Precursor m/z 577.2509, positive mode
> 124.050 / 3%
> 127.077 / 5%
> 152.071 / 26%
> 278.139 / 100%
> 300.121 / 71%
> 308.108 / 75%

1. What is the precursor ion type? [2M+Na]+
2. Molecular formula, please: C15H19NO4
3. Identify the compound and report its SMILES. O=C(CCC1CCOC1)Nc1cccc2c1OCCO2
4. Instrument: Bruker timsTOF Pro 2
5. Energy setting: 20/40/60 eV combined
6. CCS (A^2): 227.7
